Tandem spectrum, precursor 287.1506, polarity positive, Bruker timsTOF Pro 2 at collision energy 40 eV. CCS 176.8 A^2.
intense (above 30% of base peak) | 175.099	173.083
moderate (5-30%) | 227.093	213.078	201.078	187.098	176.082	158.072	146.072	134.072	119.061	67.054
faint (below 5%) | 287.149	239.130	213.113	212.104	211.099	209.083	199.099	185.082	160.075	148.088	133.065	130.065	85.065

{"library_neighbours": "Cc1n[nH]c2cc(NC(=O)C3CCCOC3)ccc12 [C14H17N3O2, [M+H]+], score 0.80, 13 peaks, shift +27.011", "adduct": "[M+H]+", "neutral_mass": "286.1430", "formula": "C15H18N4O2", "smiles": "Cn1cnc(-c2ccc(NC(=O)C3CCCOC3)cc2)n1"}
